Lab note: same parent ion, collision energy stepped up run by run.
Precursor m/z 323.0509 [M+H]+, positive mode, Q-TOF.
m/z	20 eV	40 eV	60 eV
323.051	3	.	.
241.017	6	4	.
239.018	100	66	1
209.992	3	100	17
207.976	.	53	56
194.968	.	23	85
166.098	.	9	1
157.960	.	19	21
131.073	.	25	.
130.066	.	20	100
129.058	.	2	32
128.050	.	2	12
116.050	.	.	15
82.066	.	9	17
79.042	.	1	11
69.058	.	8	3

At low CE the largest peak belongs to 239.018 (C10H12BrN2+); by high CE, 130.066 (C9H8N+) is largest.
Product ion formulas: 239.018 C10H12BrN2+; 209.992 C9H9BrN+; 207.976 C9H7BrN+; 194.968 C8H6BrN+; 157.960 C5H5BrN+; 131.073 C9H9N+; 130.066 C9H8N+; 129.058 C9H7N+. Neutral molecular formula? C13H15BrN4O. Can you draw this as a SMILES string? c1ncc(Br)cc1C1CCCN1Cc1nc(C)no1.
